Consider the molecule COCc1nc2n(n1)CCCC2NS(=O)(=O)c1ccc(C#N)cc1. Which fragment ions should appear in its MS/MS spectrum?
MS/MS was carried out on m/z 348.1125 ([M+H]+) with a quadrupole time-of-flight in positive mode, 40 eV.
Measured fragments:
# Ion m/z	RA (%)
83.0483	3.7
96.0562	2.3
97.0638	2.3
136.0875	3.7
149.0829	28.4
150.0908	100.0
166.0980	4.5
316.0864	16.6
